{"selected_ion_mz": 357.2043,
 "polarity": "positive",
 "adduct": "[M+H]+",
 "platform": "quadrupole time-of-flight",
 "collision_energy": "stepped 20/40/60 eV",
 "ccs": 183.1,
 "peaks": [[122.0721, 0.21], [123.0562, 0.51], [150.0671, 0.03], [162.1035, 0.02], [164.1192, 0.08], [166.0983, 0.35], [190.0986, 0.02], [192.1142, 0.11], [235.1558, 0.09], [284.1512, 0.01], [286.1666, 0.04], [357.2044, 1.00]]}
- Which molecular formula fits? C18H24N6O2
- Mass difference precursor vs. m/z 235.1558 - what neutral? C6H6N2O
- Molecular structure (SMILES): CCc1cc(C(=O)N2CCOC(c3ccnc(N4CCCC4)n3)C2)[nH]n1
- What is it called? 4-(3-ethyl-1H-pyrazole-5-carbonyl)-2-[2-(pyrrolidin-1-yl)pyrimidin-4-yl]morpholine
